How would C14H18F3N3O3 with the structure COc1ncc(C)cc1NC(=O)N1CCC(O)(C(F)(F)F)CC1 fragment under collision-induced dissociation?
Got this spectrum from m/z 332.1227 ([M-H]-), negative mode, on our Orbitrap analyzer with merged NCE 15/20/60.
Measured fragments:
41.003	2	C2HO-
41.998	31	CNO-
68.996	42	CF3-
69.035	7	C4H5O-
98.061	11	C5H8NO-
122.049	67	C6H6N2O-
137.072	16	C7H9N2O-
168.064	11	C6H9F3NO-
180.078	9	C8H10N3O2-
192.078	3	C9H10N3O2-
262.120	100	C13H16N3O3-
332.123	36	C14H17F3N3O3-
